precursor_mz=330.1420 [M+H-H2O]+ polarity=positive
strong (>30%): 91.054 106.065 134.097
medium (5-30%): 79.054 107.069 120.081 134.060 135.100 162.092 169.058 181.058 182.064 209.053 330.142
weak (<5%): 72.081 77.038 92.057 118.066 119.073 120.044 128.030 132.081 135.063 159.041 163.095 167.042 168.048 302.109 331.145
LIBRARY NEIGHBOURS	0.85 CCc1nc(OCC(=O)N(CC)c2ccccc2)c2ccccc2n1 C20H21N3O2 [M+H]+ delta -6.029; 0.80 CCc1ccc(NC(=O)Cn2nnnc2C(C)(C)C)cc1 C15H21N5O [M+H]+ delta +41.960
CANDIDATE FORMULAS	C11H19F2N9S (+0.2 ppm), C19H23FNO2P (+0.7 ppm), C21H21N3S (-1.0 ppm), C18H19F2N3O2 (+2.2 ppm), C15H23F2N3O2S (-7.5 ppm); 62 CHNOPSFCl formulas within 10 ppm
FORMULA	C18H19F2N3O2
SMILES	c1(F)cc(NCC(=O)N(CC)c2ccccc2)c(NC(C)=O)cc1F
INSTRUMENT	Bruker timsTOF Pro 2
COLLISION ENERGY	40 eV
CCS	175.0
